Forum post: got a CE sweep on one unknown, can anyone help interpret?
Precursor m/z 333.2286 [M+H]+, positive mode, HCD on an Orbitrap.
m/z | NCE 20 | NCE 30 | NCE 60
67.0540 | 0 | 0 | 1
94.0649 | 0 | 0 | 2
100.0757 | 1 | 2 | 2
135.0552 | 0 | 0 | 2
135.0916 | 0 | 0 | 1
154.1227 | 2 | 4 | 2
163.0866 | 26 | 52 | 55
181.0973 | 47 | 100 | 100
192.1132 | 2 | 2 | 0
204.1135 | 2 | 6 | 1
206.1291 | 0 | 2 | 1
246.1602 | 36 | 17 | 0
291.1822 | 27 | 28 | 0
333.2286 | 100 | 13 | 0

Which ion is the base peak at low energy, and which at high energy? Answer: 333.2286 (C18H29N4O2+) and 181.0973 (C9H13N2O2+), respectively.
{"fragments": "291.1822 C15H23N4O2+; 246.1602 C14H20N3O+; 181.0973 C9H13N2O2+; 163.0866 C9H11N2O+", "formula": "C18H28N4O2", "smiles": "CC1CN(C(=O)c2nn(C)c3c2CCCC3)CC1N1CCOCC1"}
